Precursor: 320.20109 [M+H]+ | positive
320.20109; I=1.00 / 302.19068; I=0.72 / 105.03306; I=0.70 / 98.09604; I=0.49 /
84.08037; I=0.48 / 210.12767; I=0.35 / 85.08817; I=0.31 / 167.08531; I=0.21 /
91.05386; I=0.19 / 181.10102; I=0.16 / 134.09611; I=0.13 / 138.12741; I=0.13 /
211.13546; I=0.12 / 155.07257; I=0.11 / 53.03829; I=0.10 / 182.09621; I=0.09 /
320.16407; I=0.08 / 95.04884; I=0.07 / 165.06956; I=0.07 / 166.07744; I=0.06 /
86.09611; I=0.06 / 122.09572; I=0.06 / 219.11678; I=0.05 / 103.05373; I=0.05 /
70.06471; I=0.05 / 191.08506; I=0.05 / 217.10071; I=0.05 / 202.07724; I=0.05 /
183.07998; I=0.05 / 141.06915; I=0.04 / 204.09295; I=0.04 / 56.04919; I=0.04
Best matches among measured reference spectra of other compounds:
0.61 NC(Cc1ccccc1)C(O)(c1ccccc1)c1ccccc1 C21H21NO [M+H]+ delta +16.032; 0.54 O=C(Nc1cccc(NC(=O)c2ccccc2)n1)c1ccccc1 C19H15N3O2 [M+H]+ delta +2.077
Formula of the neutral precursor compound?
C22H25NO
Detected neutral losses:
H2O (water) to 302.19068
Diagnostic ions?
84.08037 = tetrahydropyridinium (piperidine type)
Give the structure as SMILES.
OC(CC#CCN1CCCCC1)(c1ccccc1)c1ccccc1
Instrument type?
Orbitrap ID-X
Collision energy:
merged NCE 20/30/60
